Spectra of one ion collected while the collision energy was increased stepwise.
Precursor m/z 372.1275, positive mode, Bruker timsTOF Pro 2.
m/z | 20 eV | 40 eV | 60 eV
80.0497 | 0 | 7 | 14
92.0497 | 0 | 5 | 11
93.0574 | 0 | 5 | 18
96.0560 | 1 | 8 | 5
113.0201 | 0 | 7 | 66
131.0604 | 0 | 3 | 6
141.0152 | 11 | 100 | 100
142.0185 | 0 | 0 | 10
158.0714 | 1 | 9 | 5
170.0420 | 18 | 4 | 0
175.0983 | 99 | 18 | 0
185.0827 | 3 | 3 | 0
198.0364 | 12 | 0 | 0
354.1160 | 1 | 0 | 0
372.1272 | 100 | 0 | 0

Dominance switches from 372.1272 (C18H16F2N5O2+) to 141.0152 (C7H3F2O+) across the collision energy range.
1. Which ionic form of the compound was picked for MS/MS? [M+H]+
2. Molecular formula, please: C18H15F2N5O2
3. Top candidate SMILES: O=C(CNC(=O)c1cc(F)cc(F)c1)Nc1cnn(Cc2ccncc2)c1
